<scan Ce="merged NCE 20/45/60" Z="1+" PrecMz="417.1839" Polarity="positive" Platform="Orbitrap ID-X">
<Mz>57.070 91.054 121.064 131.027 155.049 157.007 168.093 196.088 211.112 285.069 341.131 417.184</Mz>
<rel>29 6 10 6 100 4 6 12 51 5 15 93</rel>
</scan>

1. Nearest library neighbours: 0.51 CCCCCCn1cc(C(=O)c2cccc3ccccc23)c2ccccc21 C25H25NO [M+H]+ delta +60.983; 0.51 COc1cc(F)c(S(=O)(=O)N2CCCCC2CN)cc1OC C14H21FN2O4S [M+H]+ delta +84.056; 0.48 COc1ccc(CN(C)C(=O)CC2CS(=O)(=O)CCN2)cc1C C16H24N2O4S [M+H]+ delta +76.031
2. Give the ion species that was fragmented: [M+H]+
3. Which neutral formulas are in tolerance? C20H30F2N2OS2 (-0.3 ppm), C22H28N2O4S (-0.9 ppm), C11H24F3N10O2P (-1.7 ppm), C12H30Cl2N10S (+3.3 ppm), C23H29O5P (+3.3 ppm); 74 CHNOPSFCl formulas within 5 ppm
4. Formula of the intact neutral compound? C22H28N2O4S
5. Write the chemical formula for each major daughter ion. 341.131 C19H21N2O2S+; 211.112 C15H15O+; 57.070 C4H9+
6. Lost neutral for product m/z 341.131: C3H8O2
7. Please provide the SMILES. COCCOC(=O)C1=C(C)N=C2SC(C)C(=O)N2C1c1ccc(C(C)(C)C)cc1
